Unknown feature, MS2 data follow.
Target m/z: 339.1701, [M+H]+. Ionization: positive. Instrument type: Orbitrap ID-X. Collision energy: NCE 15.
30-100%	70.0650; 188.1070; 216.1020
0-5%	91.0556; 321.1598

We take [M+H]+, so the intact neutral weighs 339.1701 - 1.0073 = 338.1628 Da.
Even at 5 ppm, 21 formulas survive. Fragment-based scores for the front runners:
C10H20F2N8O3 +0.5 ppm, 100%
C20H22N2O3 -0.6 ppm, 99%
C17H23FN2O4 -4.0 ppm, 100%
Result: C20H22N2O3 (-0.6 ppm, RDBE 11). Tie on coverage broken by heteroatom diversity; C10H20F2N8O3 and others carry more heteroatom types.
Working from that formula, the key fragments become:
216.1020 C13H14NO2+, loss of C7H9NO
188.1070 C12H14NO+, loss of C8H9NO2
70.0650 C4H8N+, loss of C16H15NO3; pyrrolinium (proline/pyrrolidine immonium)
Substructures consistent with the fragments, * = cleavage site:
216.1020 *C(=O)C1CCCN1C(=O)Cc1ccccc1
188.1070 *C1CCCN1C(=O)Cc1ccccc1
70.0650 *C1CCCN1*
Spectrum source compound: Cc1ccc(NC(=O)C2CCCN2C(=O)Cc2ccccc2)c(O)c1, C20H22N2O3.
